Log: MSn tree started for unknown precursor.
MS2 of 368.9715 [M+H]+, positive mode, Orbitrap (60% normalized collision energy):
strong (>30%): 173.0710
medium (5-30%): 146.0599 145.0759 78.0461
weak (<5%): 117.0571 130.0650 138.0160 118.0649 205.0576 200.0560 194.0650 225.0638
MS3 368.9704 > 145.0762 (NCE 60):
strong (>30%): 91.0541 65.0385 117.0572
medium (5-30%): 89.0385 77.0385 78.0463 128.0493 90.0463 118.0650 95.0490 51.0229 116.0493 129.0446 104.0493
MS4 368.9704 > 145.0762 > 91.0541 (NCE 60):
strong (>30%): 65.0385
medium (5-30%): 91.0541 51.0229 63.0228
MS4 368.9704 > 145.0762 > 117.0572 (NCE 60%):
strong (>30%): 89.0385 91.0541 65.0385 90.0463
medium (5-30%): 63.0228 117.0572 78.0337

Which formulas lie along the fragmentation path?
C11H9F3IN2O+ -(C2F3IO)-> C9H9N2+ -(C2H2N2)-> C7H7+
C11H9F3IN2O+ -(C2F3IO)-> C9H9N2+ -(CH2N)-> C8H7N+
1. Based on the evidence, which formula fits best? C11H8F3IN2O
2. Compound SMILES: Cc1cc(I)ccc1-n1[nH]c(C(F)(F)F)cc1=O
